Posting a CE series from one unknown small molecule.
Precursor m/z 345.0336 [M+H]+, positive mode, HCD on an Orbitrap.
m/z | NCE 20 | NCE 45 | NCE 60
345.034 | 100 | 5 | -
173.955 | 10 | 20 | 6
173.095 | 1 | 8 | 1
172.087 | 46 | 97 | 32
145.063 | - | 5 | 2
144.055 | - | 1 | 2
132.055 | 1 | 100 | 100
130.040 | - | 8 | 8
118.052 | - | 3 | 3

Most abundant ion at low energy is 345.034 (C15H14BrN4O+); at high energy it is 132.055 (C7H6N3+).
Give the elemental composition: C15H13BrN4O. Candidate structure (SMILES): N#Cc1cc(N2CCC(Oc3ccncc3Br)C2)ccn1.
